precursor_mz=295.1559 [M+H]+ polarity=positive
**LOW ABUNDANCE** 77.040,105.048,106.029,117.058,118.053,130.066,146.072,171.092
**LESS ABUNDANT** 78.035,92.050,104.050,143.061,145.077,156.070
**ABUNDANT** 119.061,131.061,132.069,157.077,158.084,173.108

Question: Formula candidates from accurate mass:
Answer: C17H18N4O (+1.9 ppm), C12H18F4N4 (+6.3 ppm), C16H22O5 (+6.5 ppm), C12H24FN2O3P (-7.6 ppm); 22 CHNOPSFCl formulas within 10 ppm
Question: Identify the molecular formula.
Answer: C17H18N4O
Question: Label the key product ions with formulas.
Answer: 158.084 C10H10N2+; 157.077 C10H9N2+; 132.069 C8H8N2+; 131.061 C8H7N2+; 119.061 C7H7N2+
Question: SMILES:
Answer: c1ccnc(C(=O)NC(c2nc3ccccc3[nH]2)C(C)C)c1
Question: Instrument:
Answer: Bruker timsTOF Pro 2
Question: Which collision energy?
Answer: 60 eV
Question: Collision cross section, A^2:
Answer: 170.7
